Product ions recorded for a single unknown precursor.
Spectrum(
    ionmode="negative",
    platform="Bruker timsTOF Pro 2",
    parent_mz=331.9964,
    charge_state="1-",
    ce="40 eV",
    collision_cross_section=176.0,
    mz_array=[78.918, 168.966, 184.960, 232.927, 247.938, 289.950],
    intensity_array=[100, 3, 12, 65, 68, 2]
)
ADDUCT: [M-H]-
FORMULA: C12H16BrNO3S
GROUPS: alcohol, sulfonamide, benzene ring, aryl bromide
SMILES: C=CCC(CO)NS(=O)(=O)c1cc(C)cc(Br)c1
